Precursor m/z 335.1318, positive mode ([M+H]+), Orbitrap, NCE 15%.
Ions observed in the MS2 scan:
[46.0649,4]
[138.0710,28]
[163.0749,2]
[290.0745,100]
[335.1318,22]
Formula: C18H20ClFN2O
Write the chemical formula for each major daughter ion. 290.0745 C16H14ClFNO+; 138.0710 C8H9FN+; 46.0649 C2H8N+
Resolved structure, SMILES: CN(C)C(CNC(=O)Cc1ccc(Cl)cc1)c1ccc(F)cc1
